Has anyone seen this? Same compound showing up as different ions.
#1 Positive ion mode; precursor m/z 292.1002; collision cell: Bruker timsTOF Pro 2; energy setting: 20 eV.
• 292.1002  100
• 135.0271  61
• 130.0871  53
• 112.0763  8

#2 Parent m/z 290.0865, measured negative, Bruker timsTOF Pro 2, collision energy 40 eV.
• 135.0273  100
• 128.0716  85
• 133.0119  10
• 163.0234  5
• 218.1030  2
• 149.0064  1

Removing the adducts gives 291.0929 from 292.1002 as [M+H]+, 291.0938 from 290.0865 as [M-H]-.
{"formula": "C15H17NO3S", "fragments": "from the [M+H]+ precursor, 135.0271 C8H7S+, 130.0871 C6H12NO2+, 112.0763 C6H10NO+", "smiles": "O=C(O)C1CCN(C(=O)C2CSc3ccccc32)CC1"}
